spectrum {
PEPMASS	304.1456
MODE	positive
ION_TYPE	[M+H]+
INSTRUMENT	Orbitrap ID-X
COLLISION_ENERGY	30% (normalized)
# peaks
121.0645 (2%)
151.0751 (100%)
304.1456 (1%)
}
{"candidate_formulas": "C16H18FN3O2 (+0.1 ppm), C11H21F4N3S (-3.0 ppm), C11H18F5N3O (+4.4 ppm); 14 CHNOPSFCl formulas within 5 ppm", "formula": "C16H18FN3O2", "fragments": "151.0751 C9H11O2+", "smiles": "COc1ccc(CNc2ncnc(C3CC3)c2F)c(OC)c1", "name": "6-Cyclopropyl-N-[(2,4-dimethoxyphenyl)methyl]-5-fluoropyrimidin-4-amine"}
